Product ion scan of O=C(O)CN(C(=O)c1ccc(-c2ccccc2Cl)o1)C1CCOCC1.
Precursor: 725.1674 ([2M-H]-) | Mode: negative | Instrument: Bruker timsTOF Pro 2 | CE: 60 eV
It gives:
```text
	318.0898=100% (C17H17ClNO3-)
	177.0114=66% (C10H6ClO-)
	362.0792=16% (C18H17ClNO5-)
	128.0720=5% (C6H10NO2-)
	191.0273=3%
```
Collision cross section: 253.4
